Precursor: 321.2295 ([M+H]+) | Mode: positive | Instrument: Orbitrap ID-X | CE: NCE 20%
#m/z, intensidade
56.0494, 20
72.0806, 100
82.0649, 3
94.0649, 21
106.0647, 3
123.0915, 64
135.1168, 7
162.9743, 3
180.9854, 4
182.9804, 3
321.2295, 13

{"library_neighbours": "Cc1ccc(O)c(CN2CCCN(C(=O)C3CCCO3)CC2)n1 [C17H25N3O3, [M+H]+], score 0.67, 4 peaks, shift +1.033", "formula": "C17H28N4O2", "fragments": "94.0649 C6H8N+; 72.0806 C4H10N+; 56.0494 C3H6N+", "groups": "amide, alcohol", "smiles": "CC(O)c1cn(C2CN(C(=O)CCCC3CCCCC3)C2)nn1"}
